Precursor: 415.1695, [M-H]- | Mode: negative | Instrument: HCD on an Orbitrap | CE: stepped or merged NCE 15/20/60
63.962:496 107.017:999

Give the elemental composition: C22H28N2O4S
State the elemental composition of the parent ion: C22H27N2O4S-
Can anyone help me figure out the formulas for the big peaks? 107.017 C3H7O2S-; 63.962 O2S-
Assigned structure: CCCS(=O)(=O)N1CCCc2cc(NC(=O)Cc3ccc(OCC)cc3)ccc21
Any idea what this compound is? 2-(4-ethoxyphenyl)-N-[1-(propane-1-sulfonyl)-1,2,3,4-tetrahydroquinolin-6-yl]acetamide
